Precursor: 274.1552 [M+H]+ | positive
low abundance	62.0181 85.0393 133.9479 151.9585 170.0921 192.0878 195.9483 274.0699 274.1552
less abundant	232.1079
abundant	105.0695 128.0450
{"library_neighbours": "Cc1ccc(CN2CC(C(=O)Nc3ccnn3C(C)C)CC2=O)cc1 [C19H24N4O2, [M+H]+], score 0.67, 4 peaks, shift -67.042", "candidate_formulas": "C15H19N3O2 (+0.7 ppm), C10H22F3N3S (-2.7 ppm), C12H20FN3O3 (-3.5 ppm), C10H20ClN7 (+3.9 ppm); 7 CHNOPSFCl formulas within 5 ppm", "formula": "C15H19N3O2", "fragments": "232.1079 C12H14N3O2+, 128.0450 C4H6N3O2+, 105.0695 C8H9+, 85.0393 C3H5N2O+", "neutral_losses": "C3H6 (propene) to 232.1079", "smiles": "CC(Nc1cc(=O)n(C(C)C)c(=O)[nH]1)c1ccccc1", "name": "Mavacamten", "instrument": "Orbitrap ID-X", "collision_energy": "NCE 30"}
